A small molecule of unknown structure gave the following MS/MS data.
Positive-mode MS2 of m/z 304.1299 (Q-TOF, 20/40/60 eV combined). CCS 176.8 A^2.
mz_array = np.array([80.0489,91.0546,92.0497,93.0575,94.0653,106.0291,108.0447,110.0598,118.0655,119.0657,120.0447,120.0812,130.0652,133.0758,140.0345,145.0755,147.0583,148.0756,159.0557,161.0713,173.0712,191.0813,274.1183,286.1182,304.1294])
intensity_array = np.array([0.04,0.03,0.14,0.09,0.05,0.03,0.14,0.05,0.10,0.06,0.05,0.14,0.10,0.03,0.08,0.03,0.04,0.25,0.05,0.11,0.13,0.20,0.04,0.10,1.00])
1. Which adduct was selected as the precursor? [M+H]+
2. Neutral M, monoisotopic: 303.1219
3. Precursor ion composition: C15H18N3O4+
4. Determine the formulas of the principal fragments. 191.0813 C10H11N2O2+, 148.0756 C9H10NO+, 108.0447 C6H6NO+
5. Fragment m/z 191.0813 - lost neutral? C5H7NO2
6. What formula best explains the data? C15H17N3O4
7. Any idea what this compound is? 5-(methoxymethyl)-N-[(2R,3S)-2-(pyridin-3-yl)oxolan-3-yl]-1,2-oxazole-3-carboxamide
8. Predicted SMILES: COCc1cc(C(=O)NC2CCOC2c2cccnc2)no1
